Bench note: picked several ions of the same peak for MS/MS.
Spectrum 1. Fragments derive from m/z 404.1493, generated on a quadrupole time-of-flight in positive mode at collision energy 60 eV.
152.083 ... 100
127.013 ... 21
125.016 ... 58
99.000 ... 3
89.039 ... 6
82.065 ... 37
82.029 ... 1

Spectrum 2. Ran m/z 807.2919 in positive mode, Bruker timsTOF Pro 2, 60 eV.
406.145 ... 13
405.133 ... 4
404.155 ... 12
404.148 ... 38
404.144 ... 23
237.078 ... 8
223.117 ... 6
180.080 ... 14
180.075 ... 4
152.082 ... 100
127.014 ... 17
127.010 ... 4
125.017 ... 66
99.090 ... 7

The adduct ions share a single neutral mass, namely 403.1420 from 404.1493 as [M+H]+; 403.1423 from 807.2919 as [2M+H]+.
1. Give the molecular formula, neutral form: C19H22ClN5O3
2. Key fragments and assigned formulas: from the [M+H]+ precursor, 152.083 C7H10N3O+, 125.016 C7H6Cl+, 89.039 C7H5+, 82.065 C5H8N+
3. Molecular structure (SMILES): O=C(Cn1nc2n(c1=O)CCCC2)N1CCN(Cc2ccc(Cl)cc2)C(=O)C1
